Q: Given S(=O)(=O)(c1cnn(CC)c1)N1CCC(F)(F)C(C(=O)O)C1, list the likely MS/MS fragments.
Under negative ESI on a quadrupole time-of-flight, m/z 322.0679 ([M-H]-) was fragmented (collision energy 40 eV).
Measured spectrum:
<p m="95.062" h="34"/> "C5H7N2-"
<p m="120.057" h="4"/>
<p m="150.013" h="4"/>
<p m="158.015" h="3"/>
<p m="159.024" h="57"/> "C5H7N2O2S-"
<p m="174.034" h="6"/> "C5H8N3O2S-"
<p m="210.034" h="3"/> "C8H8N3O2S-"
<p m="238.066" h="100"/> "C10H12N3O2S-"
